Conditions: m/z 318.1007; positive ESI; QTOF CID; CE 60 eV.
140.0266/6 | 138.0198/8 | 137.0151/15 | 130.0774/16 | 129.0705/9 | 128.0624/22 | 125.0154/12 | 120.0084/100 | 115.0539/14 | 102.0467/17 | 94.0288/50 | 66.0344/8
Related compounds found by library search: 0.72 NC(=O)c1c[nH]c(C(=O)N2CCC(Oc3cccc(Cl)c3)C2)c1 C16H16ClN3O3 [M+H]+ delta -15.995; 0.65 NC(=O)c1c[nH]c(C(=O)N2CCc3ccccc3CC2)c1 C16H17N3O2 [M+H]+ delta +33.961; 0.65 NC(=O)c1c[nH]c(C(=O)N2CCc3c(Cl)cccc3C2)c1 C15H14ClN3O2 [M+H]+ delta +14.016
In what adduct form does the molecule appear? [M+H]+
Q: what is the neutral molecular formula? C16H16ClN3O2
Annotated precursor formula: C16H17ClN3O2+
Which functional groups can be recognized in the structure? amide, benzene ring, aryl chloride
Give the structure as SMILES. Clc1cccc(C2(CNC(=O)c3cc(C(N)=O)c[nH]3)CC2)c1
Common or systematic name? N2-{[1-(3-chlorophenyl)cyclopropyl]methyl}-1H-pyrrole-2,4-dicarboxamide
